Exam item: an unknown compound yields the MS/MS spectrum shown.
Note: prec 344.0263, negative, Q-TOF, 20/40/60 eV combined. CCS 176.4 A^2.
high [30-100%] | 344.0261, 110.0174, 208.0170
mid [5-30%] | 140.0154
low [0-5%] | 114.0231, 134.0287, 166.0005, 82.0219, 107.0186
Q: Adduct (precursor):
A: [M-H]-
Q: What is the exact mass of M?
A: 345.0332
Q: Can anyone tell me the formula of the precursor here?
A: C14H7FN5O3S-
Q: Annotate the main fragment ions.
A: 140.0154 C6H3FNO2-
Q: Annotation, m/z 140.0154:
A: C6H3FNO2-
Q: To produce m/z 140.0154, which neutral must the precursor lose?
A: C8H4N4OS
Q: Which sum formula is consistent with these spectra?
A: C14H8FN5O3S
Q: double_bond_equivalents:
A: 13
Q: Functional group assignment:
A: amide; nitro; benzene ring; pyridine; aryl fluoride
Q: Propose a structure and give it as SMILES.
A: O=C(Nc1nnc(-c2ccccn2)s1)c1ccc(F)cc1[N+](=O)[O-]
